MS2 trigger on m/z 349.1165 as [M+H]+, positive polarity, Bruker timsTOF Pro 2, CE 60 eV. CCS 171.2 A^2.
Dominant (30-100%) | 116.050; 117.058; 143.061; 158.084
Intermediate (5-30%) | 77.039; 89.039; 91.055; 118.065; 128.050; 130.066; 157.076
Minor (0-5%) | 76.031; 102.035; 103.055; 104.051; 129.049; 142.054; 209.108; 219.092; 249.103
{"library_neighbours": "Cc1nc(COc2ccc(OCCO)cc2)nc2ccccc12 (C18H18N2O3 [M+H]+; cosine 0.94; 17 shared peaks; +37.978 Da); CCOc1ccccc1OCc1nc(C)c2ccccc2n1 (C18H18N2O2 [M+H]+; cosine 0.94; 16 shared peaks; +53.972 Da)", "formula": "C18H15F3N2O2", "fragments": "158.084 C10H10N2+; 157.076 C10H9N2+; 143.061 C9H7N2+; 128.050 C9H6N+; 91.055 C7H7+; 89.039 C7H5+; 77.039 C6H5+", "smiles": "Cc1nc(COc2ccccc2OCC(F)(F)F)nc2ccccc12"}
